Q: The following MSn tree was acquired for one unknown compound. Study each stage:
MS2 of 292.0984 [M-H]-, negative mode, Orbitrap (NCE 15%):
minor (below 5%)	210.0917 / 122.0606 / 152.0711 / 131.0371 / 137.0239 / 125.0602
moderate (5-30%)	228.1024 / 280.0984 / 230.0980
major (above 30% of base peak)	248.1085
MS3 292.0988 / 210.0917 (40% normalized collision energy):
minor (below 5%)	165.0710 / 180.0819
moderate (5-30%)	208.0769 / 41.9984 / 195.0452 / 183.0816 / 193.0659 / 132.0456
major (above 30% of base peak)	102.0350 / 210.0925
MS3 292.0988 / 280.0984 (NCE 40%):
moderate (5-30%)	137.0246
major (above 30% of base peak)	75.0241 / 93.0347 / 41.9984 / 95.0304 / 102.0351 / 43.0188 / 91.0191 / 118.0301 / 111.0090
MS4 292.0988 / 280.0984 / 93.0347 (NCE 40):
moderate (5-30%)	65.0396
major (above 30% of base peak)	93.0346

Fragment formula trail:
C15H15FNO4-, minus CH3FO3 gives C14H12NO-
C15H15FNO4-, minus C gives C14H15FNO4-, minus C8H10FNO3 gives C6H5O-
Which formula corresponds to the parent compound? C15H16FNO4. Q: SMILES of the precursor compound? O=C(O)C(NC(=O)C1CC2CCC1O2)c1ccccc1F.
